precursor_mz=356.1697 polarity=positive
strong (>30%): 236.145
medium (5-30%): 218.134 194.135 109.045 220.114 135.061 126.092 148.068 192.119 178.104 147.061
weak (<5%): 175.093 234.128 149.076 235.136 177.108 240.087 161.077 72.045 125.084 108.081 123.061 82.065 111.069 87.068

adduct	[M+H]+
formula	C18H26FNO3S
diagnostic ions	109.045 = fluorobenzyl
name	1-{4-[(3-fluorophenyl)methyl]piperidin-1-yl}-2-(2-methylpropane-2-sulfonyl)ethan-1-one
smiles	CC(C)(C)S(=O)(=O)CC(=O)N1CCC(Cc2cccc(F)c2)CC1
instrument	Bruker timsTOF Pro 2
collision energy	40 eV
ccs	187.7
